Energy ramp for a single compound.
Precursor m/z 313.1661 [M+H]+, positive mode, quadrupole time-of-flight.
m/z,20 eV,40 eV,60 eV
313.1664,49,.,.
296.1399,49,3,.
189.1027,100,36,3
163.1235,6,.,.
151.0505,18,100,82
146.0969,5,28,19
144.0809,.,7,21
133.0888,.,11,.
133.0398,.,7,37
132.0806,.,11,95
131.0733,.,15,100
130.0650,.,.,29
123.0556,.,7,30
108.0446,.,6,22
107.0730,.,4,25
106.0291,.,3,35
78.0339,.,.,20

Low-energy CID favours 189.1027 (C11H13N2O+), whereas high-energy CID favours 131.0733 (C9H9N+).
Main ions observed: 296.1399 C17H18N3O2+, 189.1027 C11H13N2O+, 151.0505 C7H7N2O2+, 146.0969 C10H12N+, 144.0809 C10H10N+, 133.0888 C9H11N+, 133.0398 C7H5N2O+, 132.0806 C9H10N+. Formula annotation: C17H20N4O2. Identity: 1-methyl-5-[2-(6-methylpyridin-2-yl)pyrrolidine-1-carbonyl]-1H-pyrrole-3-carboxamide. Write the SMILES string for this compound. Cc1cccc(C2CCCN2C(=O)c2cc(C(N)=O)cn2C)n1.
